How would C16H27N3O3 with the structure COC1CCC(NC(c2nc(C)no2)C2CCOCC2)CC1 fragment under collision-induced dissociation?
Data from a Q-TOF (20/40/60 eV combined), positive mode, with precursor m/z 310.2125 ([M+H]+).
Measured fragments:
[226.1807, 1.00], [81.0703, 0.22], [194.1547, 0.17], [97.0656, 0.17], [310.2128, 0.10], [79.0546, 0.09], [114.0922, 0.09], [67.0544, 0.03], [77.0390, 0.02].
